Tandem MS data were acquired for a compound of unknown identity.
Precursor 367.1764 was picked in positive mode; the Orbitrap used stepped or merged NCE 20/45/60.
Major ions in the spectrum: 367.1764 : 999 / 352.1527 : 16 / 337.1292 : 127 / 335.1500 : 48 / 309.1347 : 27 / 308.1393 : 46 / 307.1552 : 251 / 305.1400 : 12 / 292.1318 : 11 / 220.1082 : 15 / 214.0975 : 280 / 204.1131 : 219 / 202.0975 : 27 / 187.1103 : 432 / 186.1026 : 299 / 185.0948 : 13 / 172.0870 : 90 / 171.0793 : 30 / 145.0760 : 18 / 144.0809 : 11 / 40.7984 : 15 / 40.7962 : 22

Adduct [M+H]+ -> M = 367.1764 - 1.0073 = 366.1691 Da
At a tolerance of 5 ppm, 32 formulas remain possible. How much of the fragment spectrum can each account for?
C20H22N4O3 -0.2 ppm, 98%
C11H24FN8O3P -0.5 ppm, 98%
C15H23ClN8O +2.2 ppm, 98%
C14H23N8O2P +2.6 ppm, 98%
C13H19FN10O2 +4.0 ppm, 98%
Tie-break: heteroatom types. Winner C20H22N4O3 (-0.2 ppm, RDBE 12); runner-up C15H23ClN8O needs more element kinds.
Proposed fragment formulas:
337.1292 C18H17N4O3+, loss of C2H6
335.1500 C19H19N4O2+, loss of methanol (CH4O)
307.1552 C18H19N4O+, loss of C2H4O2
214.0975 C12H12N3O+, loss of C8H11NO2
187.1103 C11H13N3+, loss of C9H10NO3
186.1026 C11H12N3+, loss of C9H11NO3
172.0870 C10H10N3+, loss of C10H13NO3
Substructures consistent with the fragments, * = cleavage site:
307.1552 *c1ccc(*)c(NC(=O)c2c3c(nc4c2c(C)nn4C)CCC3)c1
214.0975 *C(=O)c1c2c(nc3c1c(C)nn3C)CCC2
187.1103 *c1c2c(nc3c1c(C)nn3C)CCC2
186.1026 *c1c2c(nc3c1c(C)nn3C)CCC2
Match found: C20H22N4O3 / n1c2c(c(C(=O)Nc3cc(OC)ccc3OC)c3c(C)nn(C)c13)CCC2
